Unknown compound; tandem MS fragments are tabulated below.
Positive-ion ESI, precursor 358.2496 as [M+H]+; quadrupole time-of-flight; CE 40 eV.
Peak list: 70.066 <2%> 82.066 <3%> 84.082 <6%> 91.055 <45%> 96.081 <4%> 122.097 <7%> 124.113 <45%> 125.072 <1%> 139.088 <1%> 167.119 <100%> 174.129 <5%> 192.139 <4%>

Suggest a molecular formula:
C21H31N3O2
Any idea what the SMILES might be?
O=C(NC1CCN(C2CC2)CC1)N1CCC(OCc2ccccc2)CC1
